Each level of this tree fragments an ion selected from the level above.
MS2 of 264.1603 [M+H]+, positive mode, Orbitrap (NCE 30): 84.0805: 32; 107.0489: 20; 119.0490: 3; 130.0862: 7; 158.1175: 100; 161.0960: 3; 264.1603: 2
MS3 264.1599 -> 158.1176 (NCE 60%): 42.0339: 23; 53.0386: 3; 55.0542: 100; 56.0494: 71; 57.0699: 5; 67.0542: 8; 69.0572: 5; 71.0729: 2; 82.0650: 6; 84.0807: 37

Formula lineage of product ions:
C15H22NO3+ -(C7H6O)-> C8H16NO2+
FORMULA	C15H21NO3
SMILES	C(C)OC(=O)CN1Cc2ccccc2OC(C)(C)C1
